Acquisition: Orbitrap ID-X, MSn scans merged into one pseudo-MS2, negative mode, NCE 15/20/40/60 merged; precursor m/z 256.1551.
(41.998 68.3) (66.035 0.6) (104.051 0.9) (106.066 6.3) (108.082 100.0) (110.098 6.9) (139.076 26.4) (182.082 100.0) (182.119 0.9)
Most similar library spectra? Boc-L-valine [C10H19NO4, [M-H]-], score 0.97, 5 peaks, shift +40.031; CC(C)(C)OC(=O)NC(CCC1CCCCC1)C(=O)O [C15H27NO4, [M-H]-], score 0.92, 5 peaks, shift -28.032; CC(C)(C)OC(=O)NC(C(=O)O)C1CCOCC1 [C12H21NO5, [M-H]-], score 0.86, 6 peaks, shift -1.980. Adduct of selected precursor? [M-H]-. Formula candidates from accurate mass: C13H23NO4 (-1.3 ppm), C14H24FNS (+4.0 ppm). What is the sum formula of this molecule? C13H23NO4. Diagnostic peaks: 41.998 = cyanate. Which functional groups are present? carboxylic acid, carbamate. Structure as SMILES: CC(C)(C)OC(=O)NC(CC1CCCC1)C(=O)O.
